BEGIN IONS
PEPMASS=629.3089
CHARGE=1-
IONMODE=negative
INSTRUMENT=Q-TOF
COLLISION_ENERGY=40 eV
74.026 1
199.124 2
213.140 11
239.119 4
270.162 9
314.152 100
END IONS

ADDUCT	[2M-H]-
NEUTRAL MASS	315.1583
FORMULA	C17H21N3O3
SMILES	c1ccc2nc(C3CCCCC3)n(CC(=O)NCC(=O)O)c2c1
